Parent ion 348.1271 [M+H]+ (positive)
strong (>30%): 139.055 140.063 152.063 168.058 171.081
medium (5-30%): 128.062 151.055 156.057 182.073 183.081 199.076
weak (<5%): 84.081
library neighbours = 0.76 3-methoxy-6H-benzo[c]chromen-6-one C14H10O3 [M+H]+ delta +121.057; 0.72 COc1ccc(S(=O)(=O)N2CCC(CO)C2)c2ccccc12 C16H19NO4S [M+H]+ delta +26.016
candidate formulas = C18H21NO4S (+2.0 ppm), C20H23Cl2N (-2.7 ppm), C12H21ClF3N3O3 (-7.3 ppm); 72 CHNOPSFCl formulas within 10 ppm
formula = C18H21NO4S
rdbe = 9
groups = methoxy, sulfonamide, benzene ring
smiles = COc1ccc(-c2ccc(S(=O)(=O)NCC3CCCO3)cc2)cc1
instrument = Bruker timsTOF Pro 2
collision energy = 60 eV
ccs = 185.9
